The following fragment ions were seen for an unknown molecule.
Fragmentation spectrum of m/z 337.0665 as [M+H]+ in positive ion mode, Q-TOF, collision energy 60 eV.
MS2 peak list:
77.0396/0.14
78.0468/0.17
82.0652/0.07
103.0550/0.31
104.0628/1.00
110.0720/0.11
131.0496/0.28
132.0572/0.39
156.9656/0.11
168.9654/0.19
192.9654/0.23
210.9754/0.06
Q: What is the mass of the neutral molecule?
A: 336.0586
Q: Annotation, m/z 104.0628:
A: C8H8+
Q: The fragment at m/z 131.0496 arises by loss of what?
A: C5H11BrN4
Q: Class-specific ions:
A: 77.0396 = phenyl
Q: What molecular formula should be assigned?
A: C14H17BrN4O
Q: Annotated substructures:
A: amide, benzene ring, aryl bromide
Q: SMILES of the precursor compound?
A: CCc1ccc(Br)cc1C(=O)NC(C)(C)c1c[nH]nn1
